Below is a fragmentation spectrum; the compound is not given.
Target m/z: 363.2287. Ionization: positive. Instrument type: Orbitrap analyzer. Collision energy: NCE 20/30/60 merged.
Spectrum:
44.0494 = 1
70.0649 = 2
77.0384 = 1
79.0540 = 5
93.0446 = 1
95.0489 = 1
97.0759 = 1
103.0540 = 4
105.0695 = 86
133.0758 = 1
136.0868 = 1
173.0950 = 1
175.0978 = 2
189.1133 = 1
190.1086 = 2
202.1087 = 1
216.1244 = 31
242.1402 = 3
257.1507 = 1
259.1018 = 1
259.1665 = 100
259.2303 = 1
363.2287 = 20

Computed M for [M+H]+: 363.2287 - 1.0073 = 362.2214
14 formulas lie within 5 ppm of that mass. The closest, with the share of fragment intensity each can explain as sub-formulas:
C13H30N8O2S +0.5 ppm, 40%
C21H26N6 -1.3 ppm, 99%
C23H29F3 -2.0 ppm, 80%
C20H30N2O4 +2.4 ppm, 43%
C18H27FN6O -4.5 ppm, 99%
Coverage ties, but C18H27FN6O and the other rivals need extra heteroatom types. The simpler C21H26N6 is right (-1.3 ppm; RDBE 12).
Assign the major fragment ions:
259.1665 C13H19N6+, loss of C8H8
216.1244 C11H14N5+, loss of C10H13N
105.0695 C8H9+, loss of C13H18N6
103.0540 C8H7+, loss of C13H20N6
79.0540 C6H7+, loss of C15H20N6
Annotated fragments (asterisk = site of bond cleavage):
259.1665 *N1CCN(c2cc(-n3nc(C)cc3C)ncn2)CC1
105.0695 *C(C)c1ccccc1
103.0540 *C(C)c1ccccc1
79.0540 *c1ccccc1
Solution: 4-(3,5-dimethyl-1H-pyrazol-1-yl)-6-[4-(1-phenylethyl)piperazin-1-yl]pyrimidine (C21H26N6), SMILES Cc1cc(C)n(-c2cc(N3CCN(C(C)c4ccccc4)CC3)ncn2)n1.
